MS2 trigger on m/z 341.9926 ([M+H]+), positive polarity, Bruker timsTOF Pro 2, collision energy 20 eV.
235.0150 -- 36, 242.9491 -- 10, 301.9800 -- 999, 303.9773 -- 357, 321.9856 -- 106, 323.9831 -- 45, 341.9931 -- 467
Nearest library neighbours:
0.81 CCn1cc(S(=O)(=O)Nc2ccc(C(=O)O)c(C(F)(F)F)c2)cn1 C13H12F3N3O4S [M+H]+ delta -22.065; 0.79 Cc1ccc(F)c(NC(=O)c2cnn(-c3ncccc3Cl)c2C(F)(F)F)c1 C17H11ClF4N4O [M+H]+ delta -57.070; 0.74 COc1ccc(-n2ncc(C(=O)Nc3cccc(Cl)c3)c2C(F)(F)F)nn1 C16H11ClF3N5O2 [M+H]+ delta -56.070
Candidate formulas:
C10H7ClF3N3O3S (+1.3 ppm), C8H9ClF4NO5P (+3.0 ppm), C8H6F3N5O3S2 (-3.2 ppm), C12H8Cl2F3NO3 (+5.8 ppm), C12H6Cl2FN5O2 (-8.6 ppm); 97 CHNOPSFCl formulas within 10 ppm
Anyone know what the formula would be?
C10H7ClF3N3O3S
Note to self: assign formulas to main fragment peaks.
321.9856 C10H7ClF2N3O3S+; 301.9800 C10H6ClFN3O3S+
Neutral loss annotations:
FH (hydrogen fluoride) to 321.9856
In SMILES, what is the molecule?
Cc1nc(NS(=O)(=O)c2ccc(Cl)cc2C(F)(F)F)no1
